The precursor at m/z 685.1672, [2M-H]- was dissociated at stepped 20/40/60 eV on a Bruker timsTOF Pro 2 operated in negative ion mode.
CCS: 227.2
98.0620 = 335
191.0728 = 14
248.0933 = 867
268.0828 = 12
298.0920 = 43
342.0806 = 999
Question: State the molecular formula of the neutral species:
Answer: C15H15F2NO6
Question: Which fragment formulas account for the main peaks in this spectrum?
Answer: 248.0933 C13H14NO4-, 98.0620 C5H8NO-
Question: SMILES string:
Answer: CN(Cc1cc2c(cc1OC(F)F)OCO2)C(=O)C1(C(=O)O)CC1
